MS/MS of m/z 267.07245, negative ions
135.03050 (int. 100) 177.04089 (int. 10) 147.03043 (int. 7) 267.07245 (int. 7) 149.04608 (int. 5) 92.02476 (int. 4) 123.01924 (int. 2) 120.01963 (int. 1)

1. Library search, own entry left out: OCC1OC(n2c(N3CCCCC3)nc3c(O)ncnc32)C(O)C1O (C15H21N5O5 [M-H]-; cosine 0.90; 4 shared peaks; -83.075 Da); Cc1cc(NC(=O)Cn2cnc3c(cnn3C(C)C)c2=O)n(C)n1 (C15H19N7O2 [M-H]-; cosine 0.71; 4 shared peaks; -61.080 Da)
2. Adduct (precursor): [M-H]-
3. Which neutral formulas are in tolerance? C10H20O4S2 (-2.1 ppm), C10H15ClF2N2O2 (+2.7 ppm), C9H15F2N2O3P (+3.3 ppm), C10H12N4O5 (-3.9 ppm), C15H18Cl2 (+4.4 ppm); 14 CHNOPSFCl formulas within 5 ppm
4. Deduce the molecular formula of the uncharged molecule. C10H12N4O5
5. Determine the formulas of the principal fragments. 177.04089 C7H5N4O2-
6. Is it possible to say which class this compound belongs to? Nucleosides, nucleotides, and analogues > Pyrazolo3,4-dpyrimidine glycosides
7. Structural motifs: alcohol, pyrazole, pyrimidine
8. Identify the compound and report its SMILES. OCC1OC(n2ncc3c(O)ncnc32)C(O)C1O
9. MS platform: Orbitrap ID-X
10. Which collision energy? NCE 45
